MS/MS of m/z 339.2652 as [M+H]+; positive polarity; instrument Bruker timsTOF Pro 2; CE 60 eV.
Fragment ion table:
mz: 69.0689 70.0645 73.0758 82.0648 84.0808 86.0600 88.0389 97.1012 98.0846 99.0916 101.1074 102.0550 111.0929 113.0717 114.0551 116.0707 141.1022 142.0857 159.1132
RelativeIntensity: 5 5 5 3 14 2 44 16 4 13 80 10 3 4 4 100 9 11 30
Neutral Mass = 338.2569
Precursor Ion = C19H35N2O3+
Fragments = 116.0707 C5H10NO2+, 101.1074 C5H13N2+, 88.0389 C3H6NO2+
Formula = C19H34N2O3
Rdbe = 4
Groups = amide
Smiles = CC1CCCCC1OCC(=O)N1CCCN(C(=O)C(C)(C)C)CC1
